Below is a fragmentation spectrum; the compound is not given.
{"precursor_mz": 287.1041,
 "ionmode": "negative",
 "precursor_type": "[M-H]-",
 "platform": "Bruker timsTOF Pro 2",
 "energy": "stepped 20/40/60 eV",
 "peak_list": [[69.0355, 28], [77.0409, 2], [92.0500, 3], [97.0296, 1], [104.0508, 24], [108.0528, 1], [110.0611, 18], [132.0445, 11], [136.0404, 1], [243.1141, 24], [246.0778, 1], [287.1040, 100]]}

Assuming [M-H]-, subtracting the adduct gives 287.1041 + 1.0073 = 288.1114 Da for the neutral.
39 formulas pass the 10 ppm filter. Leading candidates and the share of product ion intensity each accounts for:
C8H16N8O2S -1.1 ppm, 100%
C15H16N2O4 +1.3 ppm, 100%
C12H17FN2O5 -2.7 ppm, 100%
C10H17ClN6O2 +4.3 ppm, 100%
Fragment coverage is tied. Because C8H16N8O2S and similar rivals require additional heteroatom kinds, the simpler C15H16N2O4 is chosen (+1.3 ppm; RDBE 9).
Subformula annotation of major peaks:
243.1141 C14H15N2O2-, loss of carbon dioxide (CO2)
132.0445 C8H6NO-, loss of C7H9NO3
110.0611 C6H8NO-, loss of C9H7NO3
104.0508 C7H6N-, loss of C8H9NO4
Annotated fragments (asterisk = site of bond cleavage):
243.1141 *c1cccc(CNC(=O)Cc2c(C)noc2C)c1
110.0611 *Cc1c(C)noc1C
104.0508 *NCc1cccc(*)c1
Spectrum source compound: Cc1noc(C)c1CC(=O)NCc1cccc(C(=O)O)c1, C15H16N2O4.
